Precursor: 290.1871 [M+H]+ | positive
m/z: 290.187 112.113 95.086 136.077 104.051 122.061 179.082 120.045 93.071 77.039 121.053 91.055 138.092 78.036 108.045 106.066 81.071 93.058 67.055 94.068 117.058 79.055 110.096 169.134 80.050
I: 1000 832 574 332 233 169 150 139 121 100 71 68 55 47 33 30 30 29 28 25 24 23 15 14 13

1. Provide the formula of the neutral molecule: C16H23N3O2
2. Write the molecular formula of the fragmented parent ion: C16H24N3O2+
3. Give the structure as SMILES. COc1ncccc1CCNC(=O)N1CC(CC2CC2)C1
4. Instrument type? Bruker timsTOF Pro 2
5. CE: stepped 20/40/60 eV
6. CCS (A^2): 172.4
